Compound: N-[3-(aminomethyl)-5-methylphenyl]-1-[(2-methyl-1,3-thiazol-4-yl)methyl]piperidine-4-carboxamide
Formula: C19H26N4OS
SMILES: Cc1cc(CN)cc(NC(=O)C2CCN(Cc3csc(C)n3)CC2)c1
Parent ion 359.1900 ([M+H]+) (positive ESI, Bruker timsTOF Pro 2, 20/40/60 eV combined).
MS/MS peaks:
70.9955|19
80.0502|4
82.0658|13
112.0221|85
114.0379|2
120.0815|4
141.0477|2
191.0657|3
193.0798|22
195.0952|5
214.1229|4
223.0905|100
231.0952|4
342.1643|18
359.1905|100
